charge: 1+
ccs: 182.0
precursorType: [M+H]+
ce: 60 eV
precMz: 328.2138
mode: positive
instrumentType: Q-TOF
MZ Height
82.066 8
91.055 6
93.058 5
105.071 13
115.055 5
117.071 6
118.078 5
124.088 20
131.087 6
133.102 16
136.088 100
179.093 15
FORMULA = C18H25N5O
SMILES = Cc1cc(C)cc(C(C)NC(=O)NCc2nnc3n2CCCC3)c1
